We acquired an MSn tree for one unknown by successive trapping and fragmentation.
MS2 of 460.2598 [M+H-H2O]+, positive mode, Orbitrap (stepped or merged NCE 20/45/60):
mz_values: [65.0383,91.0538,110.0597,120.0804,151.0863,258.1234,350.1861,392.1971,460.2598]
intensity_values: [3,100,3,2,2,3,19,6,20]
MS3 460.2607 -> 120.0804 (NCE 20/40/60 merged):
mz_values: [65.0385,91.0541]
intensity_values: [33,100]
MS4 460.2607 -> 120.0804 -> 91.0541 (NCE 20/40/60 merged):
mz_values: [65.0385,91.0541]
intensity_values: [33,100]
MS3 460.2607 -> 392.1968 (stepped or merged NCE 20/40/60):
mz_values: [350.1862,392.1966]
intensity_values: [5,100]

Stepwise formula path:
C28H34N3O3+ -(C20H24N2O3)-> C8H10N+ -(CH3N)-> C7H7+
C28H34N3O3+ -(C5H8)-> C23H26N3O3+
- Formula: C28H35N3O4
- What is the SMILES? COc1ccc(C(=O)N(C2CCCC2)C2(C(=O)NCc3ccccc3)CCN(C(C)=O)CC2)cc1
- Molecule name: 1-ACETYL-N-BENZYL-4-(N-CYCLOPENTYL4-METHOXYBENZAMIDO)PIPERIDINE-4-CARBOXAMIDE
